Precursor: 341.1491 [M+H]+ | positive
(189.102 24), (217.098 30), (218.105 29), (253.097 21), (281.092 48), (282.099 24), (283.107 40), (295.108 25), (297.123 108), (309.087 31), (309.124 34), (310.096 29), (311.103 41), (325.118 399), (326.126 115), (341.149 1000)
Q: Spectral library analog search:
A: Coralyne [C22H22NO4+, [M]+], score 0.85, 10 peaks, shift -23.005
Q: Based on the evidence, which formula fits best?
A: C19H20N2O4
Q: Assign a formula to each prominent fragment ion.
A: 326.126 C18H18N2O4+, 325.118 C18H17N2O4+, 297.123 C17H17N2O3+
Q: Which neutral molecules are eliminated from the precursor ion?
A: CH3 (a methyl radical) to 326.126
Q: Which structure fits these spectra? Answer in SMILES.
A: COc1cc(N)c(-c2ccc3cc(OC)c(OC)cc3n2)cc1OC
Q: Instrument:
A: Orbitrap ID-X
Q: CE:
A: merged NCE 20/30/45/60
